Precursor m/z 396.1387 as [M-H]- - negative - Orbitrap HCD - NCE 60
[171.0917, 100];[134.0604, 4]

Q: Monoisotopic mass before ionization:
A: 397.1460
Q: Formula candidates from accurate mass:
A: C21H23N3O3S (-0.1 ppm), C15H28ClF4NO2S (-1.4 ppm), C24H19F4N (+1.5 ppm), C29H19NO (-1.7 ppm), C13H22ClF6N5 (-2.1 ppm); 64 CHNOPSFCl formulas within 5 ppm
Q: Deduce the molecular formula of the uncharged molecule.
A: C21H23N3O3S
Q: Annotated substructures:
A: ketone, sulfonamide, benzene ring, pyrazole
Q: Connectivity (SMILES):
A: CC(=O)c1ccc(S(=O)(=O)NCCn2nc(C)c(-c3ccccc3)c2C)cc1
